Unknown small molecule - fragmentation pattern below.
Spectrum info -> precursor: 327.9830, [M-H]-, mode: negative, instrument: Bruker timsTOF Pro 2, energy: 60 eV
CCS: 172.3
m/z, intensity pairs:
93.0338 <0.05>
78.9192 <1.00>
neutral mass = 328.9899
precursor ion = C12H11BrNO5-
fragments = 78.9192 Br-
diagnostic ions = 78.9192 = bromide
formula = C12H12BrNO5
groups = carboxylic acid; amide; benzene ring; aryl bromide
smiles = C(=O)(NCCC(=O)O)c1cc(Br)c2c(c1)OCCO2
